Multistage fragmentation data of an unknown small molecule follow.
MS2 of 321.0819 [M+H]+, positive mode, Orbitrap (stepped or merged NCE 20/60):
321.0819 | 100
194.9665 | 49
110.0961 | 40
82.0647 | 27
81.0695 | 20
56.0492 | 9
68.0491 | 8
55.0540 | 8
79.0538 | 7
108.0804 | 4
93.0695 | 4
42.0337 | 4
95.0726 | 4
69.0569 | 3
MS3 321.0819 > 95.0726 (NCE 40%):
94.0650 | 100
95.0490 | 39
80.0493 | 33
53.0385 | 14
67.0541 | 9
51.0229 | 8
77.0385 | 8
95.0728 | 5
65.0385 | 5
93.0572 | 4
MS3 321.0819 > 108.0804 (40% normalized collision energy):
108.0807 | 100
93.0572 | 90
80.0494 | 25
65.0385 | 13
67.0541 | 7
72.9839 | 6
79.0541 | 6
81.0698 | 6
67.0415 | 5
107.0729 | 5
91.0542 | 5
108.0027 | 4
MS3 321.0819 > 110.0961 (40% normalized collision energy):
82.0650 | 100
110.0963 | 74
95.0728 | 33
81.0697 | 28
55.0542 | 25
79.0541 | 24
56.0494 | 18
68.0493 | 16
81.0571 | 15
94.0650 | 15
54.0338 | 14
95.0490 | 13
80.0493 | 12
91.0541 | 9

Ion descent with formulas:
C16H18ClN2OS+ -(C10H9ClNOS)-> C6H9N+
C16H18ClN2OS+ -(C9H8ClNOS)-> C7H10N+
C16H18ClN2OS+ -(C9H6ClNOS)-> C7H12N+
formula	C16H17ClN2OS
class	Organoheterocyclic compounds > Benzothiophenes > 1-benzothiophenes
name	Encenicline
smiles	O=C(NC1CN2CCC1CC2)c1cc2cccc(Cl)c2s1
